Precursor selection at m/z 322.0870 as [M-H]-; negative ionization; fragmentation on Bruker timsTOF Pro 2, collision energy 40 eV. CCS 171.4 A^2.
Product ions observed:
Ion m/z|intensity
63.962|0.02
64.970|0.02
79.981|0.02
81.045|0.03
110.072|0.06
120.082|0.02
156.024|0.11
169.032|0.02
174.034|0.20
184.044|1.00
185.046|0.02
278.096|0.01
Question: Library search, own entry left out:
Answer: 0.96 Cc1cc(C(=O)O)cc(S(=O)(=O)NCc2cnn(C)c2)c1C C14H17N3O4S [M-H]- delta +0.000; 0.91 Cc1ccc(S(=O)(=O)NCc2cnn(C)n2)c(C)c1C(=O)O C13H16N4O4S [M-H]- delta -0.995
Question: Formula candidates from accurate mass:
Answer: C14H17N3O4S (+0.9 ppm), C17H13F4NO (+2.9 ppm), C15H18FN3S2 (+5.1 ppm), C11H19Cl2N5O2 (+8.3 ppm), C11H18ClF4NO3 (+9.7 ppm); 64 CHNOPSFCl formulas within 10 ppm
Question: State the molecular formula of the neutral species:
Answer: C14H17N3O4S
Question: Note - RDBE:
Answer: 8
Question: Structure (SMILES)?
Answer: CCc1ccc(C(=O)O)cc1S(=O)(=O)NCc1cnn(C)c1
